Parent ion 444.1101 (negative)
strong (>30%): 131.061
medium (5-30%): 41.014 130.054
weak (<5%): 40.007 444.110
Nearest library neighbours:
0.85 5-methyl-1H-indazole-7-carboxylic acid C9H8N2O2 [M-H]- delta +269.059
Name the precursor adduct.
[M-H]-
Formulas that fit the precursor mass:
C13H22F2N5O8P (-0.1 ppm), C20H21Cl2N7O (-2.4 ppm), C24H20N3O4P (-4.0 ppm); 131 CHNOPSFCl formulas within 5 ppm
What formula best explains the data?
C20H21Cl2N7O
Can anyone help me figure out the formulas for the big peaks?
41.014 CHN2-
Anyone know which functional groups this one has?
tertiary amine; urea; benzene ring; piperazine; aryl chloride
Identify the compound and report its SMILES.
Cc1ccc(-n2nnnc2CN2CCN(C(=O)Nc3ccc(Cl)c(Cl)c3)CC2)cc1
Which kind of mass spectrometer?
Orbitrap ID-X, MSn scans merged into one pseudo-MS2
Collision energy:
stepped or merged NCE 20/30/40/60
